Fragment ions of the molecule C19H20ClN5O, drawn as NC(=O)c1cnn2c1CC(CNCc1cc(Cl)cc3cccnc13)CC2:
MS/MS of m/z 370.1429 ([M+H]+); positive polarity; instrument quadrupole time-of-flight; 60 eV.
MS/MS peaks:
{176.0266, 100} <C10H7ClN+>,
{141.0575, 98} <C10H7N+>,
{161.0714, 14} <C9H9N2O+>,
{140.0497, 9} <C10H6N+>,
{121.0764, 4} <C7H9N2+>,
{114.0468, 3},
{106.0651, 3} <C7H8N+>,
{149.0708, 3} <C8H9N2O+>,
{191.0373, 3} <C10H8ClN2+>,
{119.0605, 2} <C7H7N2+>,
{81.0448, 2} <C4H5N2+>,
{135.0919, 2} <C8H11N2+>,
{164.0266, 2} <C9H7ClN+>,
{149.0154, 2},
{116.0502, 2} <C8H6N+>
CCS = 182.4
